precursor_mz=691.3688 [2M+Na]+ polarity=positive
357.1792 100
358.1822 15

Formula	C18H26N2O4
Fragments	357.1792 C18H26N2NaO4+
Instrument	Bruker timsTOF Pro 2
Collision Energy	40 eV
Ccs	265.3
